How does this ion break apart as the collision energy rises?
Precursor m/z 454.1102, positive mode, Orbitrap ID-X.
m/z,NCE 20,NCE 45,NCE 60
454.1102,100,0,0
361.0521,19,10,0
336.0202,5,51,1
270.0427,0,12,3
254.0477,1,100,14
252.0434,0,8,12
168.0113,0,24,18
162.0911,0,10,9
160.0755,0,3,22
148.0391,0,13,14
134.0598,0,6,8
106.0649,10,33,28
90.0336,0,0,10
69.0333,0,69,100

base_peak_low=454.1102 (C19H24N3O6S2+); base_peak_high=69.0333 (C4H5O+)
Adduct: [M+H]+
Fragments: 361.0521 C13H17N2O6S2+, 254.0477 C11H12NO4S+, 168.0113 C7H6NO2S+, 160.0755 C10H10NO+, 148.0391 C8H6NO2+, 106.0649 C7H8N+, 69.0333 C4H5O+
Formula: C19H23N3O6S2
Smiles: COc1ccc(N2C(=O)C(C)CS2(=O)=O)cc1S(=O)(=O)N(C)CCc1ccncc1
